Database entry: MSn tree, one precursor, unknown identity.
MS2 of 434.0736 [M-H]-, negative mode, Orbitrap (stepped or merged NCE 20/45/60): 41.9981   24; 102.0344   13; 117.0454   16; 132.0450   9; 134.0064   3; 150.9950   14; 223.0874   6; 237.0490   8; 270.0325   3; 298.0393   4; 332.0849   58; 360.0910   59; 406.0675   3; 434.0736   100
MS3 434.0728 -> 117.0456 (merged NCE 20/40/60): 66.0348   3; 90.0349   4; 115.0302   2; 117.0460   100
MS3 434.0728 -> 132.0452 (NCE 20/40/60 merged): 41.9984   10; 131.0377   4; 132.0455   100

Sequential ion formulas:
C23H17ClN3O2S- -(C16H12ClNO2S)-> C7H5N2-
C23H17ClN3O2S- -(C15H11ClN2OS)-> C8H6NO-
Give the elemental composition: C23H18ClN3O2S
Enter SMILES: O=C(NN=Cc1ccc(Cl)cc1)c1ccc(N2C(=O)CSC2c2ccccc2)cc1
Putative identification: N'-(4-chlorobenzylidene)-4-(4-oxo-2-phenyl-1,3-thiazolidin-3-yl)benzohydrazide
